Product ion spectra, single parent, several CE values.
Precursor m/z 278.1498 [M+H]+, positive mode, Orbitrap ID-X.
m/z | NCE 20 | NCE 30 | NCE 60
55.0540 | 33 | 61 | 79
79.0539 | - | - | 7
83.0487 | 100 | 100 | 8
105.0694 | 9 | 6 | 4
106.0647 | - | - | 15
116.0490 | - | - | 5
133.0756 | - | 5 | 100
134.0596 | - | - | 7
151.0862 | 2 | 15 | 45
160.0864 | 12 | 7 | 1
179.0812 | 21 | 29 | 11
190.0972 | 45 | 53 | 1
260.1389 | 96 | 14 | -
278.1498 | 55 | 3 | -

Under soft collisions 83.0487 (C5H7O+) leads; under hard collisions 133.0756 (C8H9N2+) leads.
{"fragments": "260.1389 C14H18N3O2+; 190.0972 C10H12N3O+; 179.0812 C9H11N2O2+; 160.0864 C9H10N3+; 133.0756 C8H9N2+; 106.0647 C7H8N+; 83.0487 C5H7O+; 55.0540 C4H7+", "formula": "C14H19N3O3", "smiles": "CCC(CNC(=O)c1ccc2c(n1)CNCC2)C(=O)O"}
